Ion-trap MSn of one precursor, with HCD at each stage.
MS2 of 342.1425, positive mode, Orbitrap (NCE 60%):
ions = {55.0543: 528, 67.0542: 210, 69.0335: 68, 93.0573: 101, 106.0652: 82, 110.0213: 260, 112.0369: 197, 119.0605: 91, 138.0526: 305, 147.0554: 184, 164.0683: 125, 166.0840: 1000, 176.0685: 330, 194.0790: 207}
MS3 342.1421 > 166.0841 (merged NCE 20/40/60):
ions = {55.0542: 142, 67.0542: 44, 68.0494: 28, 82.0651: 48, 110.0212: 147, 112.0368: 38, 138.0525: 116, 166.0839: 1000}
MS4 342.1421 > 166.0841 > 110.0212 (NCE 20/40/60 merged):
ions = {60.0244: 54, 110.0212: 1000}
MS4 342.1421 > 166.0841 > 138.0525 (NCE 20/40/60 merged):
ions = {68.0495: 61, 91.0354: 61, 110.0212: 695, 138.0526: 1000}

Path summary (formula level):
C16H19F3N3O2+ -(C9H8N2O2)-> C7H11F3N+ -(C4H8)-> C3H3F3N+
C16H19F3N3O2+ -(C9H8N2O2)-> C7H11F3N+ -(C2H4)-> C5H7F3N+
Question: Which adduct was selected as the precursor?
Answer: [M+H]+
Question: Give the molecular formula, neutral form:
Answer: C16H18F3N3O2
Question: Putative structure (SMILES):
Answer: O=C1CN(C(=O)C2CCN(CC(F)(F)F)CC2)c2ccccc2N1
